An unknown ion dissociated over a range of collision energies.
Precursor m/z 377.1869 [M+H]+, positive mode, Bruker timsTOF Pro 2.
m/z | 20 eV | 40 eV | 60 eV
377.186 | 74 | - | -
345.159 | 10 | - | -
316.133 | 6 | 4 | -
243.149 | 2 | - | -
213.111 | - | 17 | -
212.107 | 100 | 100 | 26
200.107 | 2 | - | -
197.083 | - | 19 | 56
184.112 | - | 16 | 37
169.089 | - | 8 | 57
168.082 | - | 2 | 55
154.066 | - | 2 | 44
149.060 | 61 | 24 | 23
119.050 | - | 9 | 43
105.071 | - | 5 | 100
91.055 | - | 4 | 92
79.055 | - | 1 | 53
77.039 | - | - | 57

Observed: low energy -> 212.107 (C14H14NO+) base peak; high energy -> 105.071 (C8H9+) base peak.
- For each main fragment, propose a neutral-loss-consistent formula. 345.159 C22H21N2O2+; 212.107 C14H14NO+; 197.083 C13H11NO+; 184.112 C13H14N+; 169.089 C12H11N+; 168.082 C12H10N+; 154.066 C11H8N+; 149.060 C9H9O2+
- What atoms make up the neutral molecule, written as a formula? C23H24N2O3
- Inferred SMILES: COCc1ccccc1C(=O)NCc1ccc(Oc2cc(C)ccc2C)nc1
- Name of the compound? N-{[6-(2,5-dimethylphenoxy)pyridin-3-yl]methyl}-2-(methoxymethyl)benzamide
